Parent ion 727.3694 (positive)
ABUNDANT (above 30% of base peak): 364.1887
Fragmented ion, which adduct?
[2M+H]+
State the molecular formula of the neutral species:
C19H21N7O
For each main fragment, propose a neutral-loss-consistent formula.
364.1887 C19H22N7O+
Instrument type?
Bruker timsTOF Pro 2
Energy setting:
20 eV
CCS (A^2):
264.1
